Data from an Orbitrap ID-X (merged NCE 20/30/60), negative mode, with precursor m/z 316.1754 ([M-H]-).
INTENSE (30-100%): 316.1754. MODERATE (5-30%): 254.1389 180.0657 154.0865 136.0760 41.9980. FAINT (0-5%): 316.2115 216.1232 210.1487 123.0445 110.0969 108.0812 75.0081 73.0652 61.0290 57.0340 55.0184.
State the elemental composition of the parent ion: C15H26NO6-. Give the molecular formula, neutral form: C15H27NO6. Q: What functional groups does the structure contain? carboxylic acid; methoxy; carbamate; pyrrolidine. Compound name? Monomethyl auristatin E intermediate-2. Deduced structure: CC(C(=O)O)C(OCOC)C1CCCN1C(=O)OC(C)(C)C.
